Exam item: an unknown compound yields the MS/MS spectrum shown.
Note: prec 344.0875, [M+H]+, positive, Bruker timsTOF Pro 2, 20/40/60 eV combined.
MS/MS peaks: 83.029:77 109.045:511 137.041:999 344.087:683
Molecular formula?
C17H14FN3O2S
Present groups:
amide; methoxy; benzene ring; aryl fluoride
Identify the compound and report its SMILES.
COc1cccc(-c2nsc(NC(=O)c3ccc(F)cc3C)n2)c1
